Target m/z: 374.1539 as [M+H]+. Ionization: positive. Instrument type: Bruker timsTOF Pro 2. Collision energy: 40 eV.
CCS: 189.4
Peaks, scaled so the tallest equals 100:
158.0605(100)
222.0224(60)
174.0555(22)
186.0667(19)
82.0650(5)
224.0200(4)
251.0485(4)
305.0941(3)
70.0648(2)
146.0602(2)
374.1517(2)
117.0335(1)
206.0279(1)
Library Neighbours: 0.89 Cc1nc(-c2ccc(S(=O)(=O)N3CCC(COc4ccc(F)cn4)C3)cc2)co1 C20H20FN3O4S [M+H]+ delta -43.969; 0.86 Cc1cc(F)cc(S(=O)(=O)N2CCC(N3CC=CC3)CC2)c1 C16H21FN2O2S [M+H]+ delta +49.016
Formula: C19H23N3O3S
Smiles: Cc1nc(-c2ccc(S(=O)(=O)N3CCC(N4CC=CC4)CC3)cc2)co1
